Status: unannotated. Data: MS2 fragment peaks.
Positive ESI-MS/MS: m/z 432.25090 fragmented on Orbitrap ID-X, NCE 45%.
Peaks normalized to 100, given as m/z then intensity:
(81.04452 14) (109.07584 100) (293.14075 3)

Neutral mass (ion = [M+H]+): 432.25090 - 1.0073 = 431.2436 Da.
Taking C24H29N7O from the 41 candidates at 5 ppm (+0.6 ppm error, RDBE 14).
Breaking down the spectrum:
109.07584 C6H9N2+, loss of C18H21N5O
81.04452 C4H5N2+, loss of C20H25N5O
Fragmentation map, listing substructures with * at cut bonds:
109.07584 *Cc1ccn(CC)n1
Hit: CBP/p300-IN-3, C24H29N7O, CCN(CC)c1ccc(-c2nc3cc(C(=O)NC)ccc3n2Cc2ccn(CC)n2)cn1
